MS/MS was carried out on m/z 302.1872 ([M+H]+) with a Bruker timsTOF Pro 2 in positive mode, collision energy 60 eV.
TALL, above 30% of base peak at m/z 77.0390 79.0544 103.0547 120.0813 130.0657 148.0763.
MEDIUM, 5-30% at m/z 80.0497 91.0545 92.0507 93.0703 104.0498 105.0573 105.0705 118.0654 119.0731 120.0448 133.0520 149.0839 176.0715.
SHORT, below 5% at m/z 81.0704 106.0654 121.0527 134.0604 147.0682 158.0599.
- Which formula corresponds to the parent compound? C17H23N3O2
- Which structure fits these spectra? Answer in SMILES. [nH]1c2c(c(C(=O)N3CC4CCCC4(N)C3)cc1=O)CCCC2
- Known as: 4-{3a-amino-octahydrocyclopenta[c]pyrrole-2-carbonyl}-1,2,5,6,7,8-hexahydroquinolin-2-one
